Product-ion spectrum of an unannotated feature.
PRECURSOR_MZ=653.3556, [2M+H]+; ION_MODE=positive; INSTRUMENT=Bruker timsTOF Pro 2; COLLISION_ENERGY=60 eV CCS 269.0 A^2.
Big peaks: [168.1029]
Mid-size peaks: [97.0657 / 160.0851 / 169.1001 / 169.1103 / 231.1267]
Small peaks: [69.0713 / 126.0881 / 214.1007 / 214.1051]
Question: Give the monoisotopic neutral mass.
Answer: 326.1743
Question: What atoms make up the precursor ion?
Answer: C36H45N8O4+
Question: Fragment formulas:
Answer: 168.1029 C9H14NO2+; 160.0851 C9H10N3+; 97.0657 C6H9O+; 69.0713 C5H9+
Question: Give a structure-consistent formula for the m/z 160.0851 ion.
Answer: C9H10N3+
Question: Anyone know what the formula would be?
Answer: C18H22N4O2
Question: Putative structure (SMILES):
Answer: O=C(CCNC(=O)C1CCCC1)Nc1cccc(-c2ccn[nH]2)c1
Question: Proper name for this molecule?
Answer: 3-(cyclopentylformamido)-N-[3-(1H-pyrazol-5-yl)phenyl]propanamide
